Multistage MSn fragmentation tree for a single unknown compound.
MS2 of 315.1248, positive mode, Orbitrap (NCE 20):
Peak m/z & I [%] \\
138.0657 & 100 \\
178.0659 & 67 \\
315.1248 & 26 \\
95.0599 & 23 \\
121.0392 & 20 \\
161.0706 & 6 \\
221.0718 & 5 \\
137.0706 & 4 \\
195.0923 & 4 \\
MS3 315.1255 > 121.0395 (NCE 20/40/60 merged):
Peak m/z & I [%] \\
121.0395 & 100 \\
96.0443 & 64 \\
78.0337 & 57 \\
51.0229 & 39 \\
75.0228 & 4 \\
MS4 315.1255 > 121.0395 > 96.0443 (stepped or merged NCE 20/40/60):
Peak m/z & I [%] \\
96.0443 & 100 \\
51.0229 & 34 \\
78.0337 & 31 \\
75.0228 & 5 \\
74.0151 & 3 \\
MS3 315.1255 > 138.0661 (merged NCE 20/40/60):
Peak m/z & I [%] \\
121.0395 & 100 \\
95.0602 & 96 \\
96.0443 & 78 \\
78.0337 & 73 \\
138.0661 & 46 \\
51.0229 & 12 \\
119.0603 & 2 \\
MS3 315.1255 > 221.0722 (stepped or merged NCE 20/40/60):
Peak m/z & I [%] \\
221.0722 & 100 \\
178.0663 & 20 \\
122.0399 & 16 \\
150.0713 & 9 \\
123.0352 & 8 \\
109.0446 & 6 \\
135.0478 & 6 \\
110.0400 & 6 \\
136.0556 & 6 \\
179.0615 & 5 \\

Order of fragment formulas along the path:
C16H16FN4O2+ -(C10H11FN2O)-> C6H5N2O+
C16H16FN4O2+ -(C10H8FNO)-> C6H8N3O+
C16H16FN4O2+ -(C5H6N2)-> C11H10FN2O2+
Ion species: [M+H]+. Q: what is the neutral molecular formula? C16H15FN4O2. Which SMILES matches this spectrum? O=C(Nc1ccccn1)NC1CC(=O)N(c2ccc(F)cc2)C1.
